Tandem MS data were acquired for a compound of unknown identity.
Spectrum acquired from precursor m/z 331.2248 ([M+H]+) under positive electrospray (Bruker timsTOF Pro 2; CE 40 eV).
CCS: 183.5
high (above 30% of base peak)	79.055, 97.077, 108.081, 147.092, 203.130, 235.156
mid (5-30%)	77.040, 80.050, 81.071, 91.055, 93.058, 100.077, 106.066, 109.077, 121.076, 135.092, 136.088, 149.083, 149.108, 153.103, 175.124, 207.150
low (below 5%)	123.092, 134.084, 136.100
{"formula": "C17H26N6O", "smiles": "COC1CC(c2nc(C)c(C)[nH]2)N(Cc2cn(CC3CC3)nn2)C1"}
